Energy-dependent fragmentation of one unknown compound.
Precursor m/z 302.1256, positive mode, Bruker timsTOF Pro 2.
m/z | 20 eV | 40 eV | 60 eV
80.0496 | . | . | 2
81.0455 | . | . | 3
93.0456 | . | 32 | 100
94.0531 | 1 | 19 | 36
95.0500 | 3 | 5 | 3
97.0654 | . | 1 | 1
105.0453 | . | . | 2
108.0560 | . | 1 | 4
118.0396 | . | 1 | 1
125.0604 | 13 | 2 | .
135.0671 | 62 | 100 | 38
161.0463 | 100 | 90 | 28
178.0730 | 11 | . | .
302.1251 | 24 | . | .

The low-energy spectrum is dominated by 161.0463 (C7H5N4O+), the high-energy spectrum by 93.0456 (C5H5N2+).
{"adduct": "[M+H]+", "fragments": "178.0730 C7H8N5O+, 161.0463 C7H5N4O+, 135.0671 C6H7N4+, 125.0604 C7H9O2+, 94.0531 C5H6N2+, 93.0456 C5H5N2+", "formula": "C14H15N5O3", "smiles": "COCC(NC(=O)Nc1nnc2ccccn12)c1ccco1"}
